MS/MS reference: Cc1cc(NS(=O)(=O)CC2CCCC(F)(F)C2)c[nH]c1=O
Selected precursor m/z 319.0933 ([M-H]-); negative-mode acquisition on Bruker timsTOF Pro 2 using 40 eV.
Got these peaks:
         m/z    intensità
     123.033          100
     123.056           69
     122.049           28
     319.094           19
     186.010           11
     185.003            9
     299.087            9
     187.018            6
